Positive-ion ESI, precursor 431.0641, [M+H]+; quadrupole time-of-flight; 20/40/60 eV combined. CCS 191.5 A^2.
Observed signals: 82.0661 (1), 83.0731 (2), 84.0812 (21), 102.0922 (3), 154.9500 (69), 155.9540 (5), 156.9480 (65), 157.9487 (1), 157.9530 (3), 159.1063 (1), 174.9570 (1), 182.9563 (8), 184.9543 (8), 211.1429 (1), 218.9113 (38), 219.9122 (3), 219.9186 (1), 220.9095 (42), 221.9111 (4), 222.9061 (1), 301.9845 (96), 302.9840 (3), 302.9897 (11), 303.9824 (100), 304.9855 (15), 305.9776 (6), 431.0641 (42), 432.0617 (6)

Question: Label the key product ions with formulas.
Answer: 301.9845 C11H13BrNO2S+, 218.9113 C6H4BrO2S+, 154.9500 C6H4Br+, 102.0922 C5H12NO+, 84.0812 C5H10N+
Question: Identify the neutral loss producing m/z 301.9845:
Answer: C6H11NO2
Question: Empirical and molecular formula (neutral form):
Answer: C17H23BrN2O4S
Question: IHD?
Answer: 7
Question: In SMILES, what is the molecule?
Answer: O=C(NCC1CCCO1)C1CCCCN1S(=O)(=O)c1ccc(Br)cc1
